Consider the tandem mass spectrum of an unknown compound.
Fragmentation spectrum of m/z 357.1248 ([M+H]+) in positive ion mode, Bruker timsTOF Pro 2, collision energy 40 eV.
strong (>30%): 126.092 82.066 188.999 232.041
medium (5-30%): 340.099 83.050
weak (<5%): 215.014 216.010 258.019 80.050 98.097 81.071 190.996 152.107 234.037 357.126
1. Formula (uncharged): C16H22Cl2N4O
2. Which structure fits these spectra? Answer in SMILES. O=C(CC1CCNCC1)N1CCN(c2ncc(Cl)cc2Cl)CC1
